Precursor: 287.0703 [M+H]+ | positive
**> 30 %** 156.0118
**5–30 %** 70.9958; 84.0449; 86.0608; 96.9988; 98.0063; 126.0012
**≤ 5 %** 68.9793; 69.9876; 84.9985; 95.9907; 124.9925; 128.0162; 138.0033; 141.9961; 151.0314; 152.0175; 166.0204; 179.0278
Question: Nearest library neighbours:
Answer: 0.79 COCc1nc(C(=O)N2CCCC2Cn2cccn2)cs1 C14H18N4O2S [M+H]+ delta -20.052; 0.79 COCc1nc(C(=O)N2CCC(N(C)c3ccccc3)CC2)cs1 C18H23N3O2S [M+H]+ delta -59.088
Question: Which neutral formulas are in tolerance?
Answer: C11H14N2O5S (+2.4 ppm), C10H19ClO5S (-4.0 ppm), C8H12F2N2O7 (+6.2 ppm), C17H9F3O (+8.6 ppm); 51 CHNOPSFCl formulas within 10 ppm
Question: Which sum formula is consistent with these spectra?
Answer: C11H14N2O5S
Question: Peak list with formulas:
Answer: 156.0118 C6H6NO2S+; 141.9961 C5H4NO2S+; 126.0012 C5H4NOS+; 98.0063 C4H4NS+; 96.9988 C4H3NS+; 86.0608 C4H8NO+; 84.0449 C4H6NO+
Question: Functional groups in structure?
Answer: carboxylic acid; amide; methoxy; morpholine; thiazole
Question: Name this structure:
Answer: 4-[2-(methoxymethyl)-1,3-thiazole-4-carbonyl]morpholine-3-carboxylic acid
Question: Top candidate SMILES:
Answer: s1cc(C(=O)N2CCOCC2C(=O)O)nc1COC
Question: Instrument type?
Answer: Bruker timsTOF Pro 2
Question: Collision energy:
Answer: 60 eV
Question: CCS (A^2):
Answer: 160.9
